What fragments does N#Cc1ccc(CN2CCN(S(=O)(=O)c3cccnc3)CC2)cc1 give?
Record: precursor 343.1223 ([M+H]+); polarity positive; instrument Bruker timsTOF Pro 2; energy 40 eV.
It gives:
|m/z|intensità|assegnazione|
|-----|-----|-----|
|83.061|41|C4H7N2+|
|89.039|77|C7H5+|
|116.050|1000|C8H6N+|
|145.077|32|C9H9N2+|
|159.092|600|C10H11N2+|
|202.098|32||
